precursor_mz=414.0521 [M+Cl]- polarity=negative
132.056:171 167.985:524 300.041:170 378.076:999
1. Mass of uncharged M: 379.0836
2. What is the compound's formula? C19H14ClN5O2
3. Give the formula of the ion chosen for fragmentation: C19H14Cl2N5O2-
4. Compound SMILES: Cc1[nH]nc2ncc(C(=O)Nc3ccc(Oc4ccncc4)c(Cl)c3)cc12
5. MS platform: Orbitrap ID-X
6. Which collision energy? stepped or merged NCE 15/20/60
